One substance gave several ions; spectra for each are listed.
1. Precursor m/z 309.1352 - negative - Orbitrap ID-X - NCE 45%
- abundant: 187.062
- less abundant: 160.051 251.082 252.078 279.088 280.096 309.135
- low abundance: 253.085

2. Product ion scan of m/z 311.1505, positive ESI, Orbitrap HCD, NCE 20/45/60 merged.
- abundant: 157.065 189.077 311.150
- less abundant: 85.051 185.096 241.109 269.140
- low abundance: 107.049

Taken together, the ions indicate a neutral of 310.1425 from 309.1352 as [M-H]-; 310.1432 from 311.1505 as [M+H]+.
1. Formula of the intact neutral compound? C17H18N4O2
2. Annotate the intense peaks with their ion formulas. from the [M+H]+ precursor, 269.140 C15H17N4O+, 189.077 C9H9N4O+, 185.096 C13H13O+, 157.065 C11H9O+, 85.051 C2H5N4+
3. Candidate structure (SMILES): CCOc1ccc(C2C3=C(CCCC3=O)Nc3ncnn32)cc1
